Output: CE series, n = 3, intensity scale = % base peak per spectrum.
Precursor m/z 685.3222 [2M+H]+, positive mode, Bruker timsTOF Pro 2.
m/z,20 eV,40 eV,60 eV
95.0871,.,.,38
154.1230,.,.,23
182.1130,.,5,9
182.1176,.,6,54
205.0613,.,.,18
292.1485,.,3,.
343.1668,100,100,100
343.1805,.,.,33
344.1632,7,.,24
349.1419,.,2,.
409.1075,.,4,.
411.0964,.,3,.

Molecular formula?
C19H22N2O4
Enter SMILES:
C1(C2CCOC2)CCN(C(=O)c2cc(-c3cccc(O)c3)on2)CC1
Structure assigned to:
3-{3-[4-(oxolan-3-yl)piperidine-1-carbonyl]-1,2-oxazol-5-yl}phenol
